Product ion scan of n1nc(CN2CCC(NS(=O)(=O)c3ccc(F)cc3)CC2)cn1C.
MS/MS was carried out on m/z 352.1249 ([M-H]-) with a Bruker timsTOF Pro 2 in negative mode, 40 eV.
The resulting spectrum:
**Tall (> 30 %)** 200.0190 [C8H7FNO2S-]; 158.9914; 174.0034 [C6H5FNO2S-]; 95.0298 [C6H4F-]
**Medium (5–30 %)** 257.0775 [C11H14FN2O2S-]; 64.9689 [HO2S-]; 255.0603 [C11H12FN2O2S-]; 109.0320
